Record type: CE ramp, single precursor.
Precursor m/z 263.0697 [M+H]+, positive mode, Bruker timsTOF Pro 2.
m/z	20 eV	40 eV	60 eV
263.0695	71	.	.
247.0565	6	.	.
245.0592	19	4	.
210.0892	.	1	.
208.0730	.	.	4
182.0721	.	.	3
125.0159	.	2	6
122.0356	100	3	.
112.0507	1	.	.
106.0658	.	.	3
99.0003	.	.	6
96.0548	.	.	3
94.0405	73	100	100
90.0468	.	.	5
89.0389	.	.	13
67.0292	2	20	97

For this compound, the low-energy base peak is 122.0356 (C5H4N3O+) and the high-energy base peak is 94.0405 (C4H4N3+).
FRAGMENTS: 245.0592 C12H10ClN4+, 122.0356 C5H4N3O+, 94.0405 C4H4N3+, 89.0389 C7H5+
FORMULA: C12H11ClN4O
SMILES: Cc1ccc(NC(=O)c2nccnc2N)cc1Cl
